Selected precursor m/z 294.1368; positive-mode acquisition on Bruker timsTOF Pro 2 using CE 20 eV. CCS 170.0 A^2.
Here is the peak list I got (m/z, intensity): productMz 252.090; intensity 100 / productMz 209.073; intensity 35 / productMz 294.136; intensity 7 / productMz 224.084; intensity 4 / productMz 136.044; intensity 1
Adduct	[M+H]+
Neutral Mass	293.1288
Neutral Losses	C3H6 (propene) to 252.090
Formula	C13H16FN5O2
Rdbe	8
Smiles	n1nc(-c2ccc(NC(=O)COC)cc2F)n(C(C)C)n1
Name	N-{3-fluoro-4-[1-(propan-2-yl)-1H-1,2,3,4-tetrazol-5-yl]phenyl}-2-methoxyacetamide
